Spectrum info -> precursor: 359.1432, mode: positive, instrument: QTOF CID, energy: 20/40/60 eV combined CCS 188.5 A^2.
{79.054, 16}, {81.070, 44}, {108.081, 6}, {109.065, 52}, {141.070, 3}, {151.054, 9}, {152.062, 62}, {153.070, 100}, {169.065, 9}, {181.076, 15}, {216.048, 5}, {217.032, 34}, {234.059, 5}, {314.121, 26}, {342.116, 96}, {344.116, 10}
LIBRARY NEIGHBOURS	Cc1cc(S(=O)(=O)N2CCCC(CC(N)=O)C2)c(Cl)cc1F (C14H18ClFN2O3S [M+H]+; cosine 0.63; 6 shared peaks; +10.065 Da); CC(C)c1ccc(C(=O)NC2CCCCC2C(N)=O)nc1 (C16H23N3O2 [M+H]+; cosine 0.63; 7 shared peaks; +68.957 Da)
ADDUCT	[M+H]+
NEUTRAL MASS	358.1351
CANDIDATE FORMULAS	C19H22N2O3S (+2.3 ppm), C17H24FO5P (+3.9 ppm), C19H25ClF2S (+7.2 ppm); 90 CHNOPSFCl formulas within 10 ppm
FORMULA	C19H22N2O3S
FRAGMENTS	342.116 C19H20NO3S+; 153.070 C12H9+; 152.062 C12H8+; 109.065 C7H9O+; 81.070 C6H9+
SMILES	c1ccc(-c2ccc(S(=O)(=O)NC3CCCCC3C(N)=O)cc2)cc1
